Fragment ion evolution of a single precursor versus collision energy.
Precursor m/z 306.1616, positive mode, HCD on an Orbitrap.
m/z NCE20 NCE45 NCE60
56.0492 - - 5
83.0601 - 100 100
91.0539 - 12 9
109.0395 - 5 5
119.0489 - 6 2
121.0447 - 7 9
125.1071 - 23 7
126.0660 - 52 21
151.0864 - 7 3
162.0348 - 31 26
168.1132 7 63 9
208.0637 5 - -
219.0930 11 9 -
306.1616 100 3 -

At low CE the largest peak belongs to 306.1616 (C16H21FN3O2+); by high CE, 83.0601 (C4H7N2+) is largest.
{"adduct": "[M+H]+", "formula": "C16H20FN3O2", "smiles": "CC(C)c1cc(C(=O)NC(CO)c2ccc(F)cc2)n(C)n1"}
